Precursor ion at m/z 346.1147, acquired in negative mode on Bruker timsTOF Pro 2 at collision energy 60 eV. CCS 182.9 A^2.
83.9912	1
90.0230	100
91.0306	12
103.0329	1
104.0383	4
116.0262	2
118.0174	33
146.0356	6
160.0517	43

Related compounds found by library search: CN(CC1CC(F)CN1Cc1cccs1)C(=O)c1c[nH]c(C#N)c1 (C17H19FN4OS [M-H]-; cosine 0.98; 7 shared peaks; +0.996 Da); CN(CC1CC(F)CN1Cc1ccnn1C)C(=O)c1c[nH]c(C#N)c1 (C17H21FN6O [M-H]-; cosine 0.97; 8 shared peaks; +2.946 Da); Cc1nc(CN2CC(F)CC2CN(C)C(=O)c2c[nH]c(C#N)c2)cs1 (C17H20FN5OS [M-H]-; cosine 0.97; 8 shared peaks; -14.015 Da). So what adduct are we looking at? [M-H]-. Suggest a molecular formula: C16H18FN5OS. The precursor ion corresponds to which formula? C16H17FN5OS-. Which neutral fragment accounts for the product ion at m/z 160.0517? C8H11FN2S. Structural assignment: CN(CC1CC(F)CN1Cc1nccs1)C(=O)c1c[nH]c(C#N)c1.
